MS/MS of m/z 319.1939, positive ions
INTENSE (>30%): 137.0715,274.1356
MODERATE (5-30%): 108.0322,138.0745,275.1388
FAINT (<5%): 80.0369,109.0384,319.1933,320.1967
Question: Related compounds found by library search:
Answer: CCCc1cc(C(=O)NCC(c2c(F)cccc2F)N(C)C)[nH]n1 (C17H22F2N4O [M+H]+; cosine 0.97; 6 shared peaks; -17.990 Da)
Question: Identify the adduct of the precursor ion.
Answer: [M+H]+
Question: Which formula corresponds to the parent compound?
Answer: C17H23FN4O
Question: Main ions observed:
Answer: 274.1356 C15H17FN3O+, 137.0715 C7H9N2O+, 108.0322 C5H4N2O+
Question: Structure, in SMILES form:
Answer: CCCc1cc(C(=O)NCC(c2cccc(F)c2)N(C)C)n[nH]1
Question: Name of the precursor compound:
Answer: N-[2-(dimethylamino)-2-(3-fluorophenyl)ethyl]-3-propyl-1H-pyrazole-5-carboxamide
Question: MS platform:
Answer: Bruker timsTOF Pro 2
Question: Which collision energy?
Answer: stepped 20/40/60 eV
Question: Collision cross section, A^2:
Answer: 181.7
